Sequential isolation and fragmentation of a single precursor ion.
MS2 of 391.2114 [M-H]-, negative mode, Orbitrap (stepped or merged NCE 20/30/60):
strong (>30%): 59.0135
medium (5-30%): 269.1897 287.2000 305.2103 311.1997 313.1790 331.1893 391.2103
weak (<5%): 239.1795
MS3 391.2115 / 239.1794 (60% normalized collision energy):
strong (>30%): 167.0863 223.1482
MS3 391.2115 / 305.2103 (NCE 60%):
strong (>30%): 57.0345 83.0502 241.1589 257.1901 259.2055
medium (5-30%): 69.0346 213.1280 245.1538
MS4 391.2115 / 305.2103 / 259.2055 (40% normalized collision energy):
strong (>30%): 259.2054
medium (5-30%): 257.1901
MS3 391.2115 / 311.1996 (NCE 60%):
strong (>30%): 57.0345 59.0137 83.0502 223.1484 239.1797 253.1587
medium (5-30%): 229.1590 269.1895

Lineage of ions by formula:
C22H31O6-, minus C4H8O6 gives C18H23-
C22H31O6-, minus C3H2O3 gives C19H29O3-, minus CH2O2 gives C18H27O-
C22H31O6-, minus CH4O4 gives C21H27O2-
1. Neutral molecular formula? C22H32O6
2. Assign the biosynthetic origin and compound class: Terpenoids / Diterpenoids / Labdane diterpenoids
3. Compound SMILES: CC(=O)OCC(=CC(=O)O)CCC1C(C=O)=CC(O)C2C(C)(C)CCCC12C
4. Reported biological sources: Acritopappus confertus
